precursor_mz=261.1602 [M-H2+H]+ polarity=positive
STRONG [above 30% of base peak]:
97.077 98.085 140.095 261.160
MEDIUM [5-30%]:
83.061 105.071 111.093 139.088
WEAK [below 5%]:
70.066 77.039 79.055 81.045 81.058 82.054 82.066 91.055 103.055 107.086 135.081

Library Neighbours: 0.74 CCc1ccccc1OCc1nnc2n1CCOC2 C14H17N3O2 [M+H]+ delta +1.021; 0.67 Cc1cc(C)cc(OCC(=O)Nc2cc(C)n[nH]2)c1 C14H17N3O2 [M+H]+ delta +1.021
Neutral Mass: 262.1681
Candidate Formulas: C8H22N8S (-0.9 ppm), C15H22N2O2 (+1.7 ppm), C12H23FN2O3 (-2.7 ppm), C10H23ClN6 (+5.0 ppm), C8H19FN8O (+7.6 ppm); 7 CHNOPSFCl formulas within 10 ppm
Formula: C15H22N2O2
Precursor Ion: C15H21N2O2+
Fragments: 140.095 C7H12N2O+, 98.085 C5H10N2+, 97.077 C5H9N2+
Name: 1-[(3S)-3-aminopyrrolidin-1-yl]-3-(3,4-dimethylphenoxy)propan-1-one
Smiles: Cc1ccc(OCCC(=O)N2CCC(N)C2)cc1C
Instrument: Bruker timsTOF Pro 2
Collision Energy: stepped 20/40/60 eV
Ccs: 158.3
